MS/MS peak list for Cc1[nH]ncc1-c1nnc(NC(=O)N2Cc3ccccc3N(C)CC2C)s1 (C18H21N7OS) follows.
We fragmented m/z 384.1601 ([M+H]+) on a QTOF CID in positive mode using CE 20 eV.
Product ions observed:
[
- 160.1124;52 "C11H14N+"
- 177.1393;999 "C11H17N2+"
- 203.1183;32 "C12H15N2O+"
- 208.0291;405 "C7H6N5OS+"
]
CCS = 193.6
